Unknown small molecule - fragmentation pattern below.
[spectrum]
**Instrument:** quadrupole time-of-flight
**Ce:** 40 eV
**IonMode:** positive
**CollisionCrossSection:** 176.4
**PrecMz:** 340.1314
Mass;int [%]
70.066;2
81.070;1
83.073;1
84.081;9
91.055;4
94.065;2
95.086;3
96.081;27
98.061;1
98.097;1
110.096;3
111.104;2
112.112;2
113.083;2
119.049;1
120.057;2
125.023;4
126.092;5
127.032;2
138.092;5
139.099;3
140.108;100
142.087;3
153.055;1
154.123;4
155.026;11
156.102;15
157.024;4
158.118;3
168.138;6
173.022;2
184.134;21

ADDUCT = [M+H]+
PRECURSOR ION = C17H23ClNO4+
DIAGNOSTIC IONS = 84.081 = tetrahydropyridinium (piperidine type)
FORMULA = C17H22ClNO4
GROUPS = carboxylic acid; amide; benzene ring; piperidine; aryl chloride
SMILES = CC(Oc1ccccc1Cl)C(=O)N1CCCC(CCC(=O)O)C1
